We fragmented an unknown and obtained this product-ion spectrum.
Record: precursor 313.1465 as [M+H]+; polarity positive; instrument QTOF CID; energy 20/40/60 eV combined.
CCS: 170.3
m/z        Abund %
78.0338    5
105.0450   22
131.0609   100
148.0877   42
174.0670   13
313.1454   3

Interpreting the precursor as [M+H]+ gives M = 313.1465 - 1.0073, i.e. 312.1392 Da.
Of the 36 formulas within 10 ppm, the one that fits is C17H17FN4O (+1.9 ppm, RDBE 11).
Fragment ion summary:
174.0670 C9H8N3O+, loss of C8H10FN
131.0609 C8H7N2+, loss of C9H11FN2O
Cleaved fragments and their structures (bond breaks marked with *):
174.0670 *C(=O)NCc1cn2ccccc2n1
131.0609 *Cc1cn2ccccc2n1
Matched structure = 1-[2-(2-fluorophenyl)ethyl]-3-({imidazo[1,2-a]pyridin-2-yl}methyl)urea, C17H17FN4O, O=C(NCCc1ccccc1F)NCc1cn2ccccc2n1
